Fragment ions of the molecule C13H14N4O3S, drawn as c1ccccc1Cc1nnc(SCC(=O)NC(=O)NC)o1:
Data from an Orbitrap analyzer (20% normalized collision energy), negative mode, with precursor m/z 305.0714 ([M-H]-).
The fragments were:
41.9980,5;57.9752,5;130.0076,65
159.0562,5;174.0667,9;191.0280,16
248.0498,100
